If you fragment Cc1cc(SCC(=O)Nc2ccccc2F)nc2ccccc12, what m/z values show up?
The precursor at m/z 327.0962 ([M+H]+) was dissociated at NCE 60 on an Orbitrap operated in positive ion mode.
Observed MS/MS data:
115.0540 4
124.0554 4 C7H7FN+
130.0775 3
142.0649 18 C10H8N+
154.0649 3
155.0726 3
160.0755 46
172.0756 6
188.0526 100 C11H10NS+
216.0476 4 C12H10NOS+
